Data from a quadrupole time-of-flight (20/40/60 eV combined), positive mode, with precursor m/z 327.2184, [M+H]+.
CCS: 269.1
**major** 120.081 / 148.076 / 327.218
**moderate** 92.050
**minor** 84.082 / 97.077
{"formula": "C19H26N4O", "fragments": "148.076 C9H10NO+; 120.081 C8H10N+; 92.050 C6H6N+", "diagnostic_ions": "84.082 = tetrahydropyridinium (piperidine type)", "groups": "amide; pyridine; piperidine; imidazole", "smiles": "c1ccc(CCCC(=O)N2CCCC(n3ccnc3CC)C2)nc1"}
